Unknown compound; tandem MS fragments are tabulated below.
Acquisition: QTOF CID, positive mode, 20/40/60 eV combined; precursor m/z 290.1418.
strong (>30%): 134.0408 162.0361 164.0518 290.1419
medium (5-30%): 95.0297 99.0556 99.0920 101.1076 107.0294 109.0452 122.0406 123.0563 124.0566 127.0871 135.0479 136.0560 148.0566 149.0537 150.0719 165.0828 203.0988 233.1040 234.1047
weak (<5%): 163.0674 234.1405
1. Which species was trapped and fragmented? [M+H]+
2. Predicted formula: C14H16FN5O
3. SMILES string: CN(C(=O)c1cn(-c2ccc(F)cc2)nn1)C1CCNC1
4. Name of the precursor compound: 1-(4-fluorophenyl)-N-methyl-N-(pyrrolidin-3-yl)-1H-1,2,3-triazole-4-carboxamide
